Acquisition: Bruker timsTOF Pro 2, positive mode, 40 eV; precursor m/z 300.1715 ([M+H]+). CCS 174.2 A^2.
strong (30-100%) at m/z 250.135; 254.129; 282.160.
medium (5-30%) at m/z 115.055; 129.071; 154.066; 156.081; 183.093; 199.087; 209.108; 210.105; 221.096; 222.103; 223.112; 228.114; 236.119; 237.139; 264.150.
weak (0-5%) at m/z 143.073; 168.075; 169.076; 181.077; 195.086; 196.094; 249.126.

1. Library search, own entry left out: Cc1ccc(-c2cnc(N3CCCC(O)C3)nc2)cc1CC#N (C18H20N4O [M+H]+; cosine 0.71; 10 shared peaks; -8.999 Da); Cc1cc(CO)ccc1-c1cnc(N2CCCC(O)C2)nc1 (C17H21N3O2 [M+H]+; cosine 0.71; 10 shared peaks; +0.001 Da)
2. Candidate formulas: C12H24F3N3S (-0.3 ppm), C10H21N9S (+0.5 ppm), C15H26NO3P (-2.7 ppm), C17H21N3O2 (+2.8 ppm); 21 CHNOPSFCl formulas within 10 ppm
3. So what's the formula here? C17H21N3O2
4. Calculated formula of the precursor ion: C17H22N3O2+
5. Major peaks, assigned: 282.160 C17H20N3O+; 254.129 C15H16N3O+; 250.135 C16H16N3+; 236.119 C15H14N3+; 222.103 C14H12N3+
6. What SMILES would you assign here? OCCc1ccccc1-c1cnc(N2CCCC(O)C2)nc1
7. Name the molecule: 1-{5-[2-(2-hydroxyethyl)phenyl]pyrimidin-2-yl}piperidin-3-ol
